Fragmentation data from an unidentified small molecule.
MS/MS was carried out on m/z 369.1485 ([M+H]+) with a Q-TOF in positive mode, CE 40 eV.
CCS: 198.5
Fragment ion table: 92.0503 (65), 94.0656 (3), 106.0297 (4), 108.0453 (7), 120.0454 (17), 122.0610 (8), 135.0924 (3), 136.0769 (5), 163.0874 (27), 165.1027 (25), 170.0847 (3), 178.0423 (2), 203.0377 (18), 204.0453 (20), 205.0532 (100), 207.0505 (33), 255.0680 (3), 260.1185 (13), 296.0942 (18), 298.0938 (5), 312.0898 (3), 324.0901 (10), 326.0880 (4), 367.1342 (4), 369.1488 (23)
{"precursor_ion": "C20H22ClN4O+", "fragments": "205.0532 C11H10ClN2+; 163.0874 C9H11N2O+; 92.0503 C6H6N+", "formula": "C20H21ClN4O", "groups": "amide; tertiary amine; benzene ring; pyridine; indole; aryl chloride", "smiles": "CN(C)Cc1ccc(C(=O)N2CCn3c(cc4c(Cl)cccc43)C2)cn1"}
